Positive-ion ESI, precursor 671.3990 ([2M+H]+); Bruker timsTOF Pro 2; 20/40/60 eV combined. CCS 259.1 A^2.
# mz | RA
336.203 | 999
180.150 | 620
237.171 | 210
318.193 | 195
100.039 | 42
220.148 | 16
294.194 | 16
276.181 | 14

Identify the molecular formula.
C16H25N5O3
Structure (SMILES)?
CC(=O)NCC(=O)NCC(=O)Nc1cc(CC2CCCCC2)n[nH]1
